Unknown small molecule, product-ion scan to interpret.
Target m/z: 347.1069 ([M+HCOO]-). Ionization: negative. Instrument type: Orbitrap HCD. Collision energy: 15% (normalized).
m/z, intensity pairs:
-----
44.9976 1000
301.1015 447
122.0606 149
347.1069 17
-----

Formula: C16H18N2O2S
Smiles: COc1cccc(NC(=O)NCC2(c3cccs3)CC2)c1
